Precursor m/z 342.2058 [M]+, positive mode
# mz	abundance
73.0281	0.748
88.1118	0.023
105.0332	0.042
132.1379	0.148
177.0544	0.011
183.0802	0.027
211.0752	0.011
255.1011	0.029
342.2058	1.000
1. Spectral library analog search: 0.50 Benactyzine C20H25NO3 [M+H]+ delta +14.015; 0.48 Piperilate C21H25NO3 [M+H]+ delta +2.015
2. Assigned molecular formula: C21H28NO3+
3. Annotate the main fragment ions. 132.1379 C7H18NO+; 105.0332 C7H5O+; 73.0281 C3H5O2+
4. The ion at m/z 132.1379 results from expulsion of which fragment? C14H10O2
5. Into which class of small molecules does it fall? Diphenylmethanes
6. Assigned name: Methylbenactyzium
7. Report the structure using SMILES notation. O=C(OCC[N+](C)(CC)CC)C(O)(c1ccccc1)c1ccccc1
8. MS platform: Orbitrap ID-X
9. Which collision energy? NCE 20
